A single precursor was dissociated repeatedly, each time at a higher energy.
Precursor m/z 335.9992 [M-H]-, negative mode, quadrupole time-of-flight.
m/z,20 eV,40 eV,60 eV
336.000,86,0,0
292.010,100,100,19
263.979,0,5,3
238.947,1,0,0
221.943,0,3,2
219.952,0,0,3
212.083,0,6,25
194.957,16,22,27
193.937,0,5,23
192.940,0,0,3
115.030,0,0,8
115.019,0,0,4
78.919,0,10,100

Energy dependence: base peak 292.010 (C12H11BrN3O-) at low CE -> 78.919 (Br-) at high CE.
Interpreted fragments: 292.010 C12H11BrN3O-; 212.083 C12H10N3O-; 194.957 C7H4BrN2-; 78.919 Br-. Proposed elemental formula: C13H12BrN3O3. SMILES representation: O=C(O)C1CCCN1C(=O)c1n[nH]c2ccc(Br)cc12. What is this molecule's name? (2R)-1-(5-bromo-1H-indazole-3-carbonyl)pyrrolidine-2-carboxylic acid.
